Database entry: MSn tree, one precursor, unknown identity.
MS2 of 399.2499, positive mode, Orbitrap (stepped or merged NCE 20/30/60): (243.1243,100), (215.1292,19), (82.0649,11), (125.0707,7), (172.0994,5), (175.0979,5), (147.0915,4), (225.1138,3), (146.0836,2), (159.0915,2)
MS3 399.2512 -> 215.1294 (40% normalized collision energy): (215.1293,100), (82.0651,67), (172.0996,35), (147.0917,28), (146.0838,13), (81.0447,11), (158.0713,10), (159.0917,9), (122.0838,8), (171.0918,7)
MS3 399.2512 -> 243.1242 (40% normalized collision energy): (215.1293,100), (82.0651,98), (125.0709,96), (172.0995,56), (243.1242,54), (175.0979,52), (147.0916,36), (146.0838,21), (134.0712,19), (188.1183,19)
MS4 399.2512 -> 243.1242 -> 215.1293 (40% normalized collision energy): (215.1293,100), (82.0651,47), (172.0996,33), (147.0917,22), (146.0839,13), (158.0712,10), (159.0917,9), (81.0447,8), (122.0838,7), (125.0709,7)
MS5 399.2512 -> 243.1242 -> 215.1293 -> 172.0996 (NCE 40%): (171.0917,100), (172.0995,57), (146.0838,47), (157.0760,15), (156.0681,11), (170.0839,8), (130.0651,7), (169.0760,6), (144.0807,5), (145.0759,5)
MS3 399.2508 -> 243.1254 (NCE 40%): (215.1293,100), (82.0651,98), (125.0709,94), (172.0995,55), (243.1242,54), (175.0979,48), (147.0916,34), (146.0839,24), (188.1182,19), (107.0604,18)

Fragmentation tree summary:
C21H31N6O2+ -(C9H16N2O2)-> C12H15N4+
C21H31N6O2+ -(C8H16N2O)-> C13H15N4O+ -(CO)-> C12H15N4+ -(CH3N2)-> C11H12N2+
{"adduct": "[M+H]+", "formula": "C21H30N6O2", "smiles": "CC(=O)N1CCC(CN(C)C(=O)c2cn(-c3nc(C)cc(C)n3)nc2C(C)C)C1"}
